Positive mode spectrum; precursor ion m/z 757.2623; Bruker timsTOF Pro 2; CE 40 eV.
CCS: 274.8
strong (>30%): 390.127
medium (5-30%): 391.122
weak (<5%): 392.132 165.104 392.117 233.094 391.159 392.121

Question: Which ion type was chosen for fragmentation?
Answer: [2M+Na]+
Question: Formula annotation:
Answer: C20H21N3O2S
Question: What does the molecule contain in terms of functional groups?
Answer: amide, methoxy, thioether, benzene ring, imidazole
Question: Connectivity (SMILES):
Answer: COc1cccc(-c2nc(C(=O)N(C)c3cccc(SC)c3)c(C)[nH]2)c1
